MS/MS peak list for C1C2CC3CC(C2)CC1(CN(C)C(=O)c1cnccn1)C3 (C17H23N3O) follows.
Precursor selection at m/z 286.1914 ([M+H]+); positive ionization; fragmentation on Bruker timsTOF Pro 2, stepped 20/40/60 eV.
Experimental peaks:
67.0543:4 77.0386:11 79.0543:13[C6H7+] 81.0699:15[C6H9+] 91.0546:11 93.0702:27[C7H9+] 95.0858:3[C7H11+] 105.0701:3 107.0859:19[C8H11+] 121.1016:8[C9H13+] 149.1331:100[C11H17+] 286.1918:51[C17H24N3O+]
